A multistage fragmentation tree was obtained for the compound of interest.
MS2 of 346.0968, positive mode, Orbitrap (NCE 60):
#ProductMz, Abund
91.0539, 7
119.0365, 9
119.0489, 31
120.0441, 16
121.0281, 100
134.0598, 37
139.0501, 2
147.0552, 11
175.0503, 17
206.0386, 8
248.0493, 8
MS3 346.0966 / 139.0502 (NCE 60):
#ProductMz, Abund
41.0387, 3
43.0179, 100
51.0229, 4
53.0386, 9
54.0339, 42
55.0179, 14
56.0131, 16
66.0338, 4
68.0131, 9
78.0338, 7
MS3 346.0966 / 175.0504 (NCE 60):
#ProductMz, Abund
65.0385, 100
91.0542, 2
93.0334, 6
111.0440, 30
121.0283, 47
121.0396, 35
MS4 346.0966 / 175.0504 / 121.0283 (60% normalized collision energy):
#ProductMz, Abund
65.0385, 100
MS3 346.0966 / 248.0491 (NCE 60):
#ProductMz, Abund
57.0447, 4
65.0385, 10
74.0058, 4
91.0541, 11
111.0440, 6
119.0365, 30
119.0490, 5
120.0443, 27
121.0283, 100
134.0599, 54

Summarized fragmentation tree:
C15H16N5O3S+, minus C9H9N3OS gives C6H7N2O2+
C15H16N5O3S+, minus C4H6N2O gives C11H10N3O2S+
Determine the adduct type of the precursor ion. [M+H]+. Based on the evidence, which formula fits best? C15H15N5O3S. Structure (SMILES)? Cc1cc(NC(=O)CSc2nnc(-c3ccc(O)cc3)n2C)no1.
